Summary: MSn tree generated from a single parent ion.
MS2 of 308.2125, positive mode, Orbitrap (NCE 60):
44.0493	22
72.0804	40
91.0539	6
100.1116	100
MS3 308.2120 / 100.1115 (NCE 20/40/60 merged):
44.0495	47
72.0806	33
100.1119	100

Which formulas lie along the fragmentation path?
C20H26N3+, minus C14H12N2 gives C6H14N+
ADDUCT	[M+H]+
FORMULA	C20H25N3
SMILES	CCN(CC)CCn1c(Cc2ccccc2)nc2ccccc21
NAME	RL4C6UA9R2
